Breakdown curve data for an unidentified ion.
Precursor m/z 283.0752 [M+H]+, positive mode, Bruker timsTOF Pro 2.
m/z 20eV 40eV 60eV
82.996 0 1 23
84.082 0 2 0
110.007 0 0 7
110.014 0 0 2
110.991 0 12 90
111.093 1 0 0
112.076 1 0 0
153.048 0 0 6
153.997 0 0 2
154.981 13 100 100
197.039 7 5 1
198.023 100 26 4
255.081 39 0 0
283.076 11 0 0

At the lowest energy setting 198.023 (C8H8NO3S+) is the base peak; at the highest, 154.981 (C6H3O3S+) is.
fragments	255.081 C11H15N2O3S+, 198.023 C8H8NO3S+, 154.981 C6H3O3S+, 110.991 C5H3OS+, 82.996 C4H3S+
formula	C12H14N2O4S
name	5-(2,2-dimethyl-3-oxopiperazine-1-carbonyl)thiophene-2-carboxylic acid
smiles	CC1(C)C(=O)NCCN1C(=O)c1ccc(C(=O)O)s1
